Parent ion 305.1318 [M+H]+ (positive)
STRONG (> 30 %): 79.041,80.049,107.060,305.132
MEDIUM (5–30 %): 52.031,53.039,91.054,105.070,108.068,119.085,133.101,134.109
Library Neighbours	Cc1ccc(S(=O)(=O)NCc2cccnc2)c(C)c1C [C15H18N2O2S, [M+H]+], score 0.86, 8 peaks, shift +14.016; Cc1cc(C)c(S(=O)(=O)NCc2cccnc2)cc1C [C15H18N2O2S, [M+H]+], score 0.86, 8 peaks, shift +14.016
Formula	C16H20N2O2S
Fragments	133.101 C10H13+, 108.068 C6H8N2+, 107.060 C6H7N2+, 80.049 C5H6N+, 79.041 C5H5N+
Smiles	Cc1cc(S(=O)(=O)NCc2cccnc2)c(C)c(C)c1C
Instrument	Orbitrap ID-X, MSn scans merged into one pseudo-MS2
Collision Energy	stepped or merged NCE 20/40/45/60
